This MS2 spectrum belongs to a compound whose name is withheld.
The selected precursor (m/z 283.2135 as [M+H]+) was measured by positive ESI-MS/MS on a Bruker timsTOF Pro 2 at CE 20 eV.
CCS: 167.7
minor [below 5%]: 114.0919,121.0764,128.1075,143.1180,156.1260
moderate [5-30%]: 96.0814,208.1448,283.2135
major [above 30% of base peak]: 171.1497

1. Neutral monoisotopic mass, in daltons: 282.2056
2. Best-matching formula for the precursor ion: C14H27N4O2+
3. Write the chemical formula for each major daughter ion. 208.1448 C11H18N3O+; 171.1497 C9H19N2O+; 96.0814 C6H10N+
4. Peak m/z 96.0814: C6H10N+
5. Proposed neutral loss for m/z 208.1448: C3H9NO
6. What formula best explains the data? C14H26N4O2
7. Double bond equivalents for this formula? 4
8. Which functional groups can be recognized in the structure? alcohol, tertiary amine, pyrrolidine
9. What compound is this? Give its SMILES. CC(C)c1nnc(CN2CCC(N(C)CCO)C2C)o1
10. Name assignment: 2-{methyl[(2R,3R)-2-methyl-1-{[5-(propan-2-yl)-1,3,4-oxadiazol-2-yl]methyl}pyrrolidin-3-yl]amino}ethan-1-ol
